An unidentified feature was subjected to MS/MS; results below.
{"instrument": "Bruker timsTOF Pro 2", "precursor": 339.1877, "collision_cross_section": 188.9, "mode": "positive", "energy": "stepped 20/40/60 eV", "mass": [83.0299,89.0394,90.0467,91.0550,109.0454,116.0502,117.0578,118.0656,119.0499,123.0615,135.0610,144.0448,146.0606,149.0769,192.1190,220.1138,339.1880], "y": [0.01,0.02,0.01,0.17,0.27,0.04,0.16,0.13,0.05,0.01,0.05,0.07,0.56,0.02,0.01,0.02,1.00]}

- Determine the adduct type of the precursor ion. [M+H]+
- Monoisotopic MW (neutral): 338.1794
- Identify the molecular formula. C21H23FN2O
- Functional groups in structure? amide; secondary amine; benzene ring; piperidine; aryl fluoride
- SMILES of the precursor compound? O=C(c1ccc2c(c1)CNC2)N1CCC(Cc2ccccc2F)CC1
